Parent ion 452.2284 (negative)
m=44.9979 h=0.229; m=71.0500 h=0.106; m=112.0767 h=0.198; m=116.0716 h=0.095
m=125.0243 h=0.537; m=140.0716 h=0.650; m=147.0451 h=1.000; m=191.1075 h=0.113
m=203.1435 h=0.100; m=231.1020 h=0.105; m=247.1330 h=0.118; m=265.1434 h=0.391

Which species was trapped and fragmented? [M+HCOO]-. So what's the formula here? C22H33NO6. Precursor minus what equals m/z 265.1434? C8H13NO4. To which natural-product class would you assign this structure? Terpenoids / Sesquiterpenoids / Drimane sesquiterpenoids. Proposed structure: O=C(OC1CCC(C)(C)C2CC=C3C(=O)OCC3(O)C12C)C(NC(C)=O)C(C)C. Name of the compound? Berkedrimane B. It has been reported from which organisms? Penicillium solitum. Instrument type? Orbitrap ID-X. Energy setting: 60% (normalized).
